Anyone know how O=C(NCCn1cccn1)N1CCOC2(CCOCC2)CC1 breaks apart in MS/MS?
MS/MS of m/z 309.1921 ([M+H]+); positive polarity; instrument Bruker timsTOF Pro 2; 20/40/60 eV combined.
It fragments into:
74.061, 14 "C3H8NO+"
95.061, 18 "C5H7N2+"
113.072, 15 "C5H9N2O+"
138.067, 100 "C6H8N3O+"
143.082, 19 "C6H11N2O2+"
172.134, 41 "C9H18NO2+"
241.155, 28 "C12H21N2O3+"
309.193, 18 "C15H25N4O3+"
